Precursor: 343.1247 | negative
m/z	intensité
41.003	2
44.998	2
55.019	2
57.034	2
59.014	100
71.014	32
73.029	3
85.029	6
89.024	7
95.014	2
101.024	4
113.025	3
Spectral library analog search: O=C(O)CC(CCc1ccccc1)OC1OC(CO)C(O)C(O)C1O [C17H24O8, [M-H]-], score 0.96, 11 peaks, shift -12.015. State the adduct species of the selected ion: [M-H]-. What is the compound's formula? C12H24O11. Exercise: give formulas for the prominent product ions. 89.024 C3H5O3-; 71.014 C3H3O2-; 59.014 C2H3O2-. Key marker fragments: 113.025 = hexuronic-acid or hexose ring fragment, 59.014 = acetate or sugar cross-ring ion. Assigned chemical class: Fatty acyl glycosides. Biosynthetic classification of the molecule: Carbohydrates / Saccharides / Disaccharides. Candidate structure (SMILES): OCC(O)C(O)C(OC1OC(CO)C(O)C(O)C1O)C(O)CO. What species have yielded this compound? Helianthus annuus. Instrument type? Orbitrap ID-X. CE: NCE 60.
